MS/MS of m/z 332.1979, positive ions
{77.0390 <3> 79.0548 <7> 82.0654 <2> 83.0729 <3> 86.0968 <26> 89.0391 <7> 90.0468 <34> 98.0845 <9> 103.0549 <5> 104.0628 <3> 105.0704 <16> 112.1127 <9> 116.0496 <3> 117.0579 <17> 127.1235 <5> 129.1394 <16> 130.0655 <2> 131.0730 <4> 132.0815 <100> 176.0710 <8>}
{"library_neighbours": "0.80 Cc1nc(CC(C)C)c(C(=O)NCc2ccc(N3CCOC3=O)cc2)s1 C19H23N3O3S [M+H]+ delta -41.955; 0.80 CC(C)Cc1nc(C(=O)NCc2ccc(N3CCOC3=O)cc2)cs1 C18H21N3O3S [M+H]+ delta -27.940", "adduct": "[M+H]+", "neutral_mass": "331.1896", "candidate_formulas": "C18H25N3O3 (+3.1 ppm), C11H22FN9O2 (+7.8 ppm), C13H23F2N7O (-7.8 ppm); 24 CHNOPSFCl formulas within 10 ppm", "formula": "C18H25N3O3", "groups": "amide, tertiary amine, carbamate, benzene ring, piperazine", "name": "3-{4-[2-(2-ethyl-4-methylpiperazin-1-yl)-2-oxoethyl]phenyl}-1,3-oxazolidin-2-one", "smiles": "CCC1CN(C)CCN1C(=O)Cc1ccc(N2CCOC2=O)cc1", "instrument": "Bruker timsTOF Pro 2", "collision_energy": "60 eV", "ccs": "175.2"}
